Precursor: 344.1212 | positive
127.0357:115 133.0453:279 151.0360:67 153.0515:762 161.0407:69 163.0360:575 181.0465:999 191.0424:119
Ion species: [M+H]+
How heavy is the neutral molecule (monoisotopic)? 343.1132
Based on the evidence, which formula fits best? C18H15F2N3O2
Fragment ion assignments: 191.0424 C10H5F2N2+; 153.0515 C9H7F2+; 151.0360 C9H5F2+; 133.0453 C9H6F+; 127.0357 C7H5F2+
In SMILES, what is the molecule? Fc1ccc(C2CC2c2nc(-c3coc(C4CCC4)n3)no2)c(F)c1
Instrument: Bruker timsTOF Pro 2
Collision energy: 40 eV
Collision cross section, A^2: 187.7
